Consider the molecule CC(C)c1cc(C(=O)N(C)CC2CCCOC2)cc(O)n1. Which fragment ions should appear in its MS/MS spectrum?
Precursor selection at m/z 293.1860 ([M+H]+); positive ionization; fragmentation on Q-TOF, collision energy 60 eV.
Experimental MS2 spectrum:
77.039;81
91.055;100
93.058;43
93.070;35
108.081;35
136.076;27
137.084;70
179.082;24
Ion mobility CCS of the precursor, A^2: 172.3
